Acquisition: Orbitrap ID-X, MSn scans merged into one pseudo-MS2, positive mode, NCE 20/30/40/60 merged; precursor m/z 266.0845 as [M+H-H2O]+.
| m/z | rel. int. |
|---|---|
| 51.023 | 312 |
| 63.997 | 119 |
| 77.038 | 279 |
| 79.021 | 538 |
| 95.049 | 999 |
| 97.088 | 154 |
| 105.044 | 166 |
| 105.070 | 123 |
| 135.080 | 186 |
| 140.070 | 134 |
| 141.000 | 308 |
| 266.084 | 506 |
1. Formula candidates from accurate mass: C13H17NO4S (-0.1 ppm), C8H18ClN5O2S (+2.9 ppm), C10H18FNO5S (-4.2 ppm); 14 CHNOPSFCl formulas within 5 ppm
2. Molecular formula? C13H17NO4S
3. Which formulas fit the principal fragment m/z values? 141.000 C6H5O2S+, 140.070 C7H10NO2+, 97.088 C6H11N+, 95.049 C6H7O+, 77.038 C6H5+, 51.023 C4H3+
4. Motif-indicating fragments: 77.038 = phenyl
5. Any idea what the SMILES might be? O=C(O)CC1CCCN(S(=O)(=O)c2ccccc2)C1
6. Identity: [1-(Phenylsulfonyl)piperidin-3-yl]acetic acid
